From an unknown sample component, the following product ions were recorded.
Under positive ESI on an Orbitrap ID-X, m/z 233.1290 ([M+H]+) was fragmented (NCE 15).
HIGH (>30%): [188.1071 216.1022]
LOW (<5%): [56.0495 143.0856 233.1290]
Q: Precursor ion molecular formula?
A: C13H17N2O2+
Q: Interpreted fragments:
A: 216.1022 C13H14NO2+; 188.1071 C12H14NO+
Q: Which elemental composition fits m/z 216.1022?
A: C13H14NO2+
Q: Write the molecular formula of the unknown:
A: C13H16N2O2
Q: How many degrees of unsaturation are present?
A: 7
Q: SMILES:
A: CC1C(c2ccccc2)CC(=O)N1CC(N)=O
Q: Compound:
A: E1R
